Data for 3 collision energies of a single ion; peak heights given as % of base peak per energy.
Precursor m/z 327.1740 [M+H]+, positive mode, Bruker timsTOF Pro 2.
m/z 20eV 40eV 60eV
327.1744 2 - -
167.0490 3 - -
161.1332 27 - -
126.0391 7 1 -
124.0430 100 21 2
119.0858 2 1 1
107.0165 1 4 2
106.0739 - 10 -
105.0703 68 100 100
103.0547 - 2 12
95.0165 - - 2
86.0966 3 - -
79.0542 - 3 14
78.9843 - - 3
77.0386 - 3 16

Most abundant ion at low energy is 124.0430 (C3H10NO2S+); at high energy it is 105.0703 (C8H9+).
1. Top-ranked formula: C16H26N2O3S
2. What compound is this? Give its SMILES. Cc1ccccc1C(CC(C)C)NC(=O)NCCS(C)(=O)=O
3. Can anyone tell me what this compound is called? 3-(2-methanesulfonylethyl)-1-[3-methyl-1-(2-methylphenyl)butyl]urea
